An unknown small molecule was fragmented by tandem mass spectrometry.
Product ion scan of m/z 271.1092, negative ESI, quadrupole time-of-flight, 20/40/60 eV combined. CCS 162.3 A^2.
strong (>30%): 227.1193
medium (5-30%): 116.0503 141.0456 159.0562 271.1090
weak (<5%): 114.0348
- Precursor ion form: [M-H]-
- Predicted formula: C15H16N2O3
- Can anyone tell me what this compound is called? 2-[1-(1H-indole-7-carbonyl)pyrrolidin-2-yl]acetic acid
- In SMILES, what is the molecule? O=C(O)CC1CCCN1C(=O)c1cccc2cc[nH]c12
